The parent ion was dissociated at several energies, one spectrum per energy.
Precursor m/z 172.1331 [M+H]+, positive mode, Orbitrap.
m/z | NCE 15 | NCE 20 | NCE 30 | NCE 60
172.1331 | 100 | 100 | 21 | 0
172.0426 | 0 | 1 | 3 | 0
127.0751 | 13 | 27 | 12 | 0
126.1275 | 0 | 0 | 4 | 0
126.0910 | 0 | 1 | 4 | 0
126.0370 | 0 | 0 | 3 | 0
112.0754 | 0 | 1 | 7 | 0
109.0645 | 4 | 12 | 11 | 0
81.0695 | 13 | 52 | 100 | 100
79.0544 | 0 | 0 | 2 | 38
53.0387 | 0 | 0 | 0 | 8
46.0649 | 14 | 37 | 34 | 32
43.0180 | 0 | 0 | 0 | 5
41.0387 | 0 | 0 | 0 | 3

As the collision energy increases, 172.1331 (C9H18NO2+) gives way to 81.0695 (C6H9+) as the dominant ion.
1. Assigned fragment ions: 127.0751 C7H11O2+; 109.0645 C7H9O+; 81.0695 C6H9+; 79.0544 C6H7+; 46.0649 C2H8N+
2. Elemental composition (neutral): C9H17NO2
3. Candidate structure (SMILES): CN(C)C1CCCC(C(=O)O)C1
